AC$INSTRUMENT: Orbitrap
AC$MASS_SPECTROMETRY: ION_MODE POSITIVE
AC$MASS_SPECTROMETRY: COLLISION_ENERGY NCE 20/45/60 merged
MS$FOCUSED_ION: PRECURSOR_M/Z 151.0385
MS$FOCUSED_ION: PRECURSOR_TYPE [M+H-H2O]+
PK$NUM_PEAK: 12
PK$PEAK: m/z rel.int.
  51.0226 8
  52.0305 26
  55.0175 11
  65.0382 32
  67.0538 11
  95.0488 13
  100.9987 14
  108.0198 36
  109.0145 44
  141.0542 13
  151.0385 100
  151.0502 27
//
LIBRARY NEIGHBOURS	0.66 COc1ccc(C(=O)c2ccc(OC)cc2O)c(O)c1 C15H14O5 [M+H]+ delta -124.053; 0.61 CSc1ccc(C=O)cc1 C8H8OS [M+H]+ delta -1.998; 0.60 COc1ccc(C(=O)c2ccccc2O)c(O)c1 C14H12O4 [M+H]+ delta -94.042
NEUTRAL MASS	168.0423
CANDIDATE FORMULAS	C6H10F2OS (-1.5 ppm), C8H8O4 (-2.8 ppm)
FORMULA	C8H8O4
FRAGMENTS	95.0488 C6H7O+; 67.0538 C5H7+; 65.0382 C5H5+
CLASS	Benzenoids / Phenols
SMILES	COc1cc(C=O)cc(O)c1O
NAME	3,4-Dihydroxy-5-methoxybenzaldehyde
REPORTED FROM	Pluchea indica
